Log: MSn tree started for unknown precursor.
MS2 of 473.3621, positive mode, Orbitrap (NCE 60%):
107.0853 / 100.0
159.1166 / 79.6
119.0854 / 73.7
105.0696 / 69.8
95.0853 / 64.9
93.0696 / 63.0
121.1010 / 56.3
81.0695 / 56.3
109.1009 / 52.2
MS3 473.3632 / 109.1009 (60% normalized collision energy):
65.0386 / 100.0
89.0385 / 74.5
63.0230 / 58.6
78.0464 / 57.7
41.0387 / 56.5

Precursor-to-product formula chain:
C30H49O4+, minus C22H36O4 gives C8H13+
{"adduct": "[M+H-2H2O]+", "formula": "C30H52O6", "np_class": "Terpenoids / Triterpenoids", "smiles": "CC(C)(O)C(O)CCC(CO)C1CCC2(C)C3=C(CC(O)C12C)C1(C)CC(O)C(O)C(C)(C)C1CC3", "name": "Fasciculol C"}
